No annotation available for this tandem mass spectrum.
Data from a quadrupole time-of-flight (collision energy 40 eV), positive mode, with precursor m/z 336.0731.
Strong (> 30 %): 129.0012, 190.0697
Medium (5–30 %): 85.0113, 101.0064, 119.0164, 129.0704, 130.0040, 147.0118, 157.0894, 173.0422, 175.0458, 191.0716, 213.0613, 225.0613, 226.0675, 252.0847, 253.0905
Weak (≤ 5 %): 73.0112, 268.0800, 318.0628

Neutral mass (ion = [M+H]+): 336.0731 - 1.0073 = 335.0658 Da.
There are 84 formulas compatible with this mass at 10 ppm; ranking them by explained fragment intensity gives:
C11H12F3N5O2S -1.7 ppm, 100%
C16H17NO3S2 +2.5 ppm, 100%
C12H16F2N3O2PS -3.2 ppm, 100%
C14H11F2N5OS +1.7 ppm, 99%
Result: C16H17NO3S2 (+2.5 ppm, RDBE 9). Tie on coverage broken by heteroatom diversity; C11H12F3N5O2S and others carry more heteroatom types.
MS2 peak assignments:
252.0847 C16H14NS+, loss of H4O3S
190.0697 C11H12NS+, loss of C5H6O3S
173.0422 C11H9S+, loss of C5H9NO3S
129.0012 C5H5O2S+, loss of C11H13NOS
85.0113 C4H5S+, loss of C12H13NO3S
The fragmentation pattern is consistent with Cc1ccsc1-c1cccc(NC(=O)C2CCS(=O)(=O)C2)c1, formula C16H17NO3S2.
Be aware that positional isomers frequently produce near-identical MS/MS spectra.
